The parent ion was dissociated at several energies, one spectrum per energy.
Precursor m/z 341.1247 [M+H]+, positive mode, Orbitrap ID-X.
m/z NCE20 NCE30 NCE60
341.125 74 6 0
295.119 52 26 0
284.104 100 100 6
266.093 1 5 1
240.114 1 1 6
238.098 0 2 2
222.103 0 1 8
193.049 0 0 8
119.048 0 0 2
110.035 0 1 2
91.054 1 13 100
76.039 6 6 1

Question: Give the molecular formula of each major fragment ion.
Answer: 295.119 C16H15N4O2+; 91.054 C7H7+
Question: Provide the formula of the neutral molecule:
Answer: C17H16N4O4
Question: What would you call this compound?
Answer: Enarodustat
Question: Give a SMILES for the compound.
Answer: O=C(O)CNC(=O)c1c(=O)cc(CCc2ccccc2)n2[nH]cnc12
